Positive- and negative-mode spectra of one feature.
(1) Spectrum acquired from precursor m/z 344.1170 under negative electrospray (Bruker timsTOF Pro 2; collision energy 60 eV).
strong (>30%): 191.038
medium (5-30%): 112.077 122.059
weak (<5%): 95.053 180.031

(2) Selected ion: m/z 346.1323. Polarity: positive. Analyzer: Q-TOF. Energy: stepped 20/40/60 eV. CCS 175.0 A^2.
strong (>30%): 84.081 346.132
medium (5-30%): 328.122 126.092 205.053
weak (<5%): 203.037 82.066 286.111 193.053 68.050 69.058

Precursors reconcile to 345.1243 from 344.1170 as [M-H]-, 345.1250 from 346.1323 as [M+H]+.
Question: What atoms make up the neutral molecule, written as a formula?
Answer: C18H20ClN3O2
Question: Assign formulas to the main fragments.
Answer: from the [M-H]- precursor, 191.038 C10H8ClN2-; 112.077 C6H10NO-
Question: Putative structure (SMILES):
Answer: CC(=O)N1CCC(C)(C(=O)Nc2cccc3c(Cl)c(C)cnc23)C1
Question: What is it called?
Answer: 1-acetyl-N-(4-chloro-3-methylquinolin-8-yl)-3-methylpyrrolidine-3-carboxamide
